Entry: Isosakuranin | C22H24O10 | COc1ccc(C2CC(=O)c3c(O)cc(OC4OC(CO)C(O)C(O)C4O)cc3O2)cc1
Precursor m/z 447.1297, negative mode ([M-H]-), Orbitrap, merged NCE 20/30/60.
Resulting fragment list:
- strong (> 30 %): 285.0759
- medium (5–30 %): 151.0035, 164.0113, 270.0527, 309.0759, 327.0864, 447.1289
- weak (≤ 5 %): 107.0136
